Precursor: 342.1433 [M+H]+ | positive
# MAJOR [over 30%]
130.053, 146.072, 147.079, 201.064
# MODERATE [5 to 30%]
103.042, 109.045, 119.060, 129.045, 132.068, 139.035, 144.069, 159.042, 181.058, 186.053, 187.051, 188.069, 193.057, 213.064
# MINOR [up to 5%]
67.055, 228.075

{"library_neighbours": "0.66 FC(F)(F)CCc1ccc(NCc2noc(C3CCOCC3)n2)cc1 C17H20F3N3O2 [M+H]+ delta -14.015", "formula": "C16H18F3N3O2", "name": "N-{[5-(oxan-4-yl)-1,2,4-oxadiazol-3-yl]methyl}-4-(2,2,2-trifluoroethyl)aniline", "smiles": "FC(F)(F)Cc1ccc(NCc2noc(C3CCOCC3)n2)cc1", "instrument": "Bruker timsTOF Pro 2", "collision_energy": "60 eV", "ccs": "183.3"}
